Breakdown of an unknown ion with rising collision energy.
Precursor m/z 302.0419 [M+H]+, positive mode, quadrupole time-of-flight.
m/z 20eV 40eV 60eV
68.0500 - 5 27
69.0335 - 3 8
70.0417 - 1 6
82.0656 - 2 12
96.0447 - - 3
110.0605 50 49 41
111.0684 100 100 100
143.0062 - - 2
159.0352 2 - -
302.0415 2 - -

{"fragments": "111.0684 C6H9NO+; 110.0605 C6H8NO+; 82.0656 C5H8N+; 68.0500 C4H6N+", "formula": "C13H13ClFNO2S", "smiles": "Cc1nc(CS(=O)Cc2c(F)cccc2Cl)oc1C"}
